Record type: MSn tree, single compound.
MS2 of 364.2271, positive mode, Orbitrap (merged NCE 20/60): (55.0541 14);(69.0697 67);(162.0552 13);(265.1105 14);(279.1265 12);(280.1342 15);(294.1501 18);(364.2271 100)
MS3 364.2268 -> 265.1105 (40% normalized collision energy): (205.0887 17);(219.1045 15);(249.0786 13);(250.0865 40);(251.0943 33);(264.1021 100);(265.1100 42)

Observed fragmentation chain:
C24H30NO2+ -(C7H15)-> C17H15NO2+
Adduct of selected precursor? [M+H]+. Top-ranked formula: C24H29NO2. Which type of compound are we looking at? Benzenoids / Tetralins. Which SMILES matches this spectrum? c1cc(C2(c3cc4c(cc3C)C(C)(C)CCC4(C)C)CC2)ncc1C(=O)O. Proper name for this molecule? 6-(1-(5,6,7,8-Tetrahydro-3,5,5,8,8-pentamethyl-2-naphthalenyl)cyclopropyl)-3-pyridinecarboxylic acid.
